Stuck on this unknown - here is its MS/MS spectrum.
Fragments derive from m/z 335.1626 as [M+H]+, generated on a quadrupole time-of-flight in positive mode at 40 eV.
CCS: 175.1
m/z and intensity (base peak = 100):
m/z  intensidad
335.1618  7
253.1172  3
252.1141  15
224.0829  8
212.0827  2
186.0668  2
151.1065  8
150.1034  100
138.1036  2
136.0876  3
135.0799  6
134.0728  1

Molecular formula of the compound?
C18H18N6O
Any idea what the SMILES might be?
Cn1cnnc1C1CCCN(c2ncnc3c2oc2ccccc23)C1
